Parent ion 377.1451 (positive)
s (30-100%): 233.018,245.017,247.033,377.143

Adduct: [M+H]+
Candidate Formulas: C13H24F4N4S2 (-0.1 ppm), C20H25ClN2OS (+0.6 ppm), C13H16F4N8O (-1.3 ppm), C23H18F2N2O (-2.4 ppm), C10H26ClN6O5P (-3.3 ppm); 53 CHNOPSFCl formulas within 5 ppm
Formula: C20H25ClN2OS
Smiles: CC(O)c1cc(Cl)ccc1Sc1ccccc1CN1CCN(C)CC1
Instrument: Orbitrap ID-X
Collision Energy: NCE 30%
